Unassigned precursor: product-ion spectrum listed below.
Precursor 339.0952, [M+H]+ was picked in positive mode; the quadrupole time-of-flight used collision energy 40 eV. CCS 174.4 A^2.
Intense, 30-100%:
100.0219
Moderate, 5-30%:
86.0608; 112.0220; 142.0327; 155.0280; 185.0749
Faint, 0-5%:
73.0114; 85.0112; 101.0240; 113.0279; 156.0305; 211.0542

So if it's [M+H]+, the molecule itself is 339.0952 - 1.0073 = 338.0879 Da.
Elemental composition C14H18N4O2S2 (+2.4 ppm, RDBE 8), picked from 101 formulas within 10 ppm.
Reading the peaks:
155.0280 C6H7N2OS+, loss of C8H12N2OS
142.0327 C6H8NOS+, loss of C8H11N3OS
112.0220 C5H6NS+, loss of C9H13N3O2S
100.0219 C4H6NS+, loss of C10H13N3O2S
86.0608 C4H8NO+, loss of C10H11N3OS2
The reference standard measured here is 3-(4-methyl-1,3-thiazol-2-yl)-N-[2-(1,3-thiazol-4-yl)ethyl]morpholine-4-carboxamide, C14H18N4O2S2, Cc1csc(C2COCCN2C(=O)NCCc2cscn2)n1.
